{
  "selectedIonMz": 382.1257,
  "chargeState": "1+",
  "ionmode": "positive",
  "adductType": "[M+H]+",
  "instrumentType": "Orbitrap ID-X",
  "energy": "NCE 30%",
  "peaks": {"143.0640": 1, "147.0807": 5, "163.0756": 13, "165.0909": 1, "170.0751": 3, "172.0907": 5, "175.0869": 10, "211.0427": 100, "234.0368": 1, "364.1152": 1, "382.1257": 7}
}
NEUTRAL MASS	381.1181
FORMULA	C17H23N3O3S2
RDBE	8
GROUPS	sulfonamide, benzene ring
SMILES	CC1(C)Cc2cc(S(=O)(=O)NCc3nnc(C(C)(C)C)s3)ccc2O1
